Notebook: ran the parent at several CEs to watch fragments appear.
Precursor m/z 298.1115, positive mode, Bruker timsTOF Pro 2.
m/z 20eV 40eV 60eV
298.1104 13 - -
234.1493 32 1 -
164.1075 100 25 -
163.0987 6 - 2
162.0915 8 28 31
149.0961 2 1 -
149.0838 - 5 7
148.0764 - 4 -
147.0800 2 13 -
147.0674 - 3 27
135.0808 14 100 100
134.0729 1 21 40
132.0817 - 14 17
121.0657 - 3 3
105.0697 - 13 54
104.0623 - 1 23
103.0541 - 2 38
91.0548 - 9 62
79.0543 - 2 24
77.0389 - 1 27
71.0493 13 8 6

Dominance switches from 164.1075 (C10H14NO+) to 135.0808 (C9H11O+) across the collision energy range.
ADDUCT: [M+H]+
FORMULA: C14H19NO4S
SMILES: COc1ccc2c(c1)CN(S(=O)(=O)C1CCOC1)CC2
